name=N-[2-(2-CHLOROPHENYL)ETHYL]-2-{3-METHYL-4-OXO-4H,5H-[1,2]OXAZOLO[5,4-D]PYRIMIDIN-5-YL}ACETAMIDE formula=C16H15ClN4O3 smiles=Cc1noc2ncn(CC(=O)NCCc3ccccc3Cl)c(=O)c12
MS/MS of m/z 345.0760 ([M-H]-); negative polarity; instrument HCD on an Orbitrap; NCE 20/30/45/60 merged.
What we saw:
  65.9980 58
  121.0037 33
  123.0199 31
  149.0230 71
  150.0306 47
  164.0467 75
  207.0527 39
  345.0765 100
